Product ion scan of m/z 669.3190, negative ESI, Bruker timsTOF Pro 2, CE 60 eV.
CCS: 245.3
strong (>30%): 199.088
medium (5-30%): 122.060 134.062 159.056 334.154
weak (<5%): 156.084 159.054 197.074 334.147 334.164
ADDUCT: [2M-H]-
FORMULA: C20H21N3O2
SMILES: C=CCn1cc(C(=O)NCc2c(C)cc(C)[nH]c2=O)c2ccccc21
NAME: N-[(4,6-dimethyl-2-oxo-1,2-dihydropyridin-3-yl)methyl]-1-(prop-2-en-1-yl)-1H-indole-3-carboxamide
